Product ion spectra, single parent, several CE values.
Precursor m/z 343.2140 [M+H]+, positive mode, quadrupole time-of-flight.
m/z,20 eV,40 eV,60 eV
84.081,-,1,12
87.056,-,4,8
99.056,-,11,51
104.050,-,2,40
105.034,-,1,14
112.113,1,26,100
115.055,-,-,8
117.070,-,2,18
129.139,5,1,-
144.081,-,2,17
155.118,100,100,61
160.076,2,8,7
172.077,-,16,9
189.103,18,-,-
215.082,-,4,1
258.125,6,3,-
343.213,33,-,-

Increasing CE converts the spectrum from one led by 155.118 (C8H15N2O+) to one led by 112.113 (C7H14N+).
FRAGMENTS	189.103 C11H13N2O+, 172.077 C11H10NO+, 155.118 C8H15N2O+, 144.081 C10H10N+, 112.113 C7H14N+, 99.056 C4H7N2O+, 84.081 C5H10N+
FORMULA	C19H26N4O2
SMILES	O=C(NCCc1coc(-c2ccccc2)n1)NCCN1CCCCC1
